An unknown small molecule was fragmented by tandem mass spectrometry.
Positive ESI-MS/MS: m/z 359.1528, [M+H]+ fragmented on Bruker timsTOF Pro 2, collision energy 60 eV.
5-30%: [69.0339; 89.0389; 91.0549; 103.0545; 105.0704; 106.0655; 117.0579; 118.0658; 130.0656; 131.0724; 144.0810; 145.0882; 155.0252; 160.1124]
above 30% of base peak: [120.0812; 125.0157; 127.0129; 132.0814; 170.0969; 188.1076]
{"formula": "C20H23ClN2O2", "smiles": "COc1cccc(Cl)c1CNC(C)c1cccc(N2CCCC2=O)c1"}
